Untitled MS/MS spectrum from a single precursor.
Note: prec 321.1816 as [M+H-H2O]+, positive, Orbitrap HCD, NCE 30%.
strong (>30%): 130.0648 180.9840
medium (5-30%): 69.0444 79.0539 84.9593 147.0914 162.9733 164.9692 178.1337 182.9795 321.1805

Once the [M+H-H2O]+ adduct is accounted for, M = 321.1816 + 17.0033 = 338.1849 Da.
formula_candidates=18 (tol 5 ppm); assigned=C18H22N6O; error=-1.8 ppm; rdbe=11
Candidate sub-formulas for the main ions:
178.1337 C10H16N3+, loss of C8H5N3
147.0914 C9H11N2+, loss of C9H10N4
130.0648 C9H8N+, loss of C9H13N5
79.0539 C6H7+, loss of C12H14N6
69.0444 C3H5N2+, loss of C15H16N4
Parts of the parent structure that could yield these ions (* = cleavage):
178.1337 *CNC1CC(Cn2cccn2)CC1*
147.0914 *C1CC(Cn2cccn2)CC1*
79.0539 *c1ccc(*)cc1
69.0444 *n1cccn1
Correct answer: OC1CC(Cn2cccn2)CC1NCc1ccc(-n2ccnn2)cc1 with formula C18H22N6O
